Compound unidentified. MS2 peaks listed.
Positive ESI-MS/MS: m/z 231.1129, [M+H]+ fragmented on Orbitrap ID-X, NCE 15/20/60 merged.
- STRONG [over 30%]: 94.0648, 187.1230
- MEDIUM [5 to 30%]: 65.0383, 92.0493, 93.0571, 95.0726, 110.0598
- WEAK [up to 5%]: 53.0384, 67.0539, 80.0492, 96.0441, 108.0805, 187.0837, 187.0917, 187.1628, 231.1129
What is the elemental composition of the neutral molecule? C13H14N2O2
Key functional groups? carboxylic acid, pyridine
Predicted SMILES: Cc1cc(C(=O)O)c(C)n1Cc1ccccn1
